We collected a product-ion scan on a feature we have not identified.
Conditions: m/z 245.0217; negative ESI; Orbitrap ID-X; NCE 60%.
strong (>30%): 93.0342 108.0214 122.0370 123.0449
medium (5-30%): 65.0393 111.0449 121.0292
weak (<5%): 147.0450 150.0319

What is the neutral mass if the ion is [M+Cl]-? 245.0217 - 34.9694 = 210.0523 Da.
Neutral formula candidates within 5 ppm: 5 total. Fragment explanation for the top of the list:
C8H12F2O2S -1.5 ppm, 10%
C10H10O5 -2.5 ppm, 100%
C11H11FOS +4.0 ppm, 43%
Peak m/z 122.0370 is consistent with C7H6O2-, a subformula of C10H10O5 but not of C11H11FOS.
Going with C10H10O5 here - most fragments fit it, -2.5 ppm off, RDBE 6.
Subformula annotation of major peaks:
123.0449 C7H7O2-, loss of C3H3ClO3
122.0370 C7H6O2-, loss of C3H4ClO3
108.0214 C6H4O2-, loss of C4H6ClO3
93.0342 C6H5O-, loss of C4H5ClO4
65.0393 C5H5-, loss of C5H5ClO5
Interpreted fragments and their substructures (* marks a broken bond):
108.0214 *c1c(O)ccc(O)c1*
Which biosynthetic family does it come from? Shikimates and Phenylpropanoids / Coumarins / Isocoumarins
Compound: CC1OC(=O)c2c(O)ccc(O)c2C1O; Formula: C10H10O5
